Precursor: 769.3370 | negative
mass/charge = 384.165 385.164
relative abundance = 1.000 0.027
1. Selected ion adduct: [2M-H]-
2. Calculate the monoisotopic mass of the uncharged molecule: 385.1726
3. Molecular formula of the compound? C17H22F3N5O2
4. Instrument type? Bruker timsTOF Pro 2
5. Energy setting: 40 eV
6. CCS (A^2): 285.9
